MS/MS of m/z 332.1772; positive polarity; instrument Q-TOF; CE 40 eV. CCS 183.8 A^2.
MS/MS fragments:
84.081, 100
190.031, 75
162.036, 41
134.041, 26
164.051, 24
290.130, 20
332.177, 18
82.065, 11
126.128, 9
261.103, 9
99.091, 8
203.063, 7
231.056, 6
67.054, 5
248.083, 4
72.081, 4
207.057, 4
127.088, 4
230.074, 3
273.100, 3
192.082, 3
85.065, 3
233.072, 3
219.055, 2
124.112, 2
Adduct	[M+H]+
Neutral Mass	331.1696
Precursor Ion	C18H23FN3O2+
Fragments	290.130 C15H17FN3O2+, 190.031 C10H5FNO2+, 164.051 C9H7FNO+, 162.036 C9H5FNO+, 134.041 C8H5FN+, 126.128 C8H16N+, 84.081 C5H10N+, 82.065 C5H8N+
Neutral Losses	C3H6 (propene) to 290.130
Formula	C18H22FN3O2
Rdbe	9
Groups	amide, tertiary amine, benzene ring, pyridine, pyrrolidine, aryl fluoride
Smiles	CC1CN(C(C)C)CC1NC(=O)c1cc(=O)[nH]c2cc(F)ccc12
